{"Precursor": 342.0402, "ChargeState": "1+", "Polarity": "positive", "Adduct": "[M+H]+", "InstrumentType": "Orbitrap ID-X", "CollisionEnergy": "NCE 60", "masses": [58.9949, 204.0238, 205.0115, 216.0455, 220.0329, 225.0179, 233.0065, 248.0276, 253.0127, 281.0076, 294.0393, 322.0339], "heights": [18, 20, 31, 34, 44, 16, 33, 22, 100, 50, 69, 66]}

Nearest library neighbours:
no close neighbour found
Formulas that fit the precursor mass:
C15H10F3NO3S (-1.2 ppm), C10H11ClF3N5OS (+1.3 ppm), C11H16ClNO7S (-2.0 ppm), C18H9F2NO2S (+2.1 ppm), C13H5ClFN9 (-3.3 ppm); 54 CHNOPSFCl formulas within 5 ppm
Formula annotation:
C15H10F3NO3S
Main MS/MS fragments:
322.0339 C15H10F2NO3S+; 294.0393 C14H10F2NO2S+
Resolved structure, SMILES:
n1c(-c2c(C(F)(F)F)oc3cc(O)cc(C)c3c2=O)csc1C
